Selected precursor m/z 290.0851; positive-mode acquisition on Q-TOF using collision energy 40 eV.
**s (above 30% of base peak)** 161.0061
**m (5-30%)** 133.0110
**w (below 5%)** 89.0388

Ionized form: [M+H]+. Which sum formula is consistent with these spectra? C15H15NO3S. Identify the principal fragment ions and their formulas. 161.0061 C9H5OS+; 133.0110 C8H5S+. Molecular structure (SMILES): O=C(O)C1CCN(C(=O)c2csc3ccccc23)CC1.
